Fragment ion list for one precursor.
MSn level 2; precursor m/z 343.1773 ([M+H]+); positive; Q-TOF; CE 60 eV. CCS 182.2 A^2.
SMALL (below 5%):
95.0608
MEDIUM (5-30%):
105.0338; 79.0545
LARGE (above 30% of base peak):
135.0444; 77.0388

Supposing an [M+H]+ ion, M works out to 343.1773 - 1.0073 = 342.1700 Da.
Formula: C18H22N4O3, +2.4 ppm, RDBE 10 (one of 46 candidates at 10 ppm).
Formulas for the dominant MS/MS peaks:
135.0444 C8H7O2+, loss of C10H16N4O
105.0338 C7H5O+, loss of C11H18N4O2
79.0545 C6H7+, loss of C12H16N4O3
77.0388 C6H5+, loss of C12H18N4O3; phenyl
Pretty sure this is CNC(=O)C1CN(Cc2cccc3c2OCO3)CC1c1cnn(C)c1 - formula checks out as C18H22N4O3.
Stereoisomers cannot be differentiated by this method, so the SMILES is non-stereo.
